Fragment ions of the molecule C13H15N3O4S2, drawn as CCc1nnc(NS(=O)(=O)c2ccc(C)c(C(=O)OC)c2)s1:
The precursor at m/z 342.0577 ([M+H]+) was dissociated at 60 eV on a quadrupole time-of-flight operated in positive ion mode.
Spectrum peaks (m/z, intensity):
- +++ [>30%]: 78.047 89.039 91.055 105.034 106.041 134.036 149.060
- ++ [5-30%]: 73.011 77.039 117.034 133.028
CCS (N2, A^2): 244.9
